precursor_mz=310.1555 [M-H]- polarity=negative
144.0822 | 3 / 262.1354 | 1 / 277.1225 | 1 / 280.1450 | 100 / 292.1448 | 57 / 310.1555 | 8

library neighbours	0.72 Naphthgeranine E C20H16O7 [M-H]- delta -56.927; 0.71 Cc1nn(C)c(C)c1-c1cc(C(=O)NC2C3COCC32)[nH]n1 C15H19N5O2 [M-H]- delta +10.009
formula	C18H21N3O2
groups	amide, alcohol, benzene ring, pyrazole
smiles	O=C(c1[nH]nc2c1CCCC2)N1CCc2ccccc2C1CO
instrument	Bruker timsTOF Pro 2
collision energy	20 eV
ccs	190.3
